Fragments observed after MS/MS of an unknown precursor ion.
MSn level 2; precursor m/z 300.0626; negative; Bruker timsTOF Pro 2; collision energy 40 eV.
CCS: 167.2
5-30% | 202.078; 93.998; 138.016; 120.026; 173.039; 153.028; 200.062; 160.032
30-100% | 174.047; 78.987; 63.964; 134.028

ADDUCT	[M-H]-
FORMULA	C12H13F2N3O2S
NAME	N-[1-(4-cyano-2,6-difluorophenyl)pyrrolidin-3-yl]methanesulfonamide
SMILES	c1c(C#N)cc(F)c(N2CCC(NS(C)(=O)=O)C2)c1F
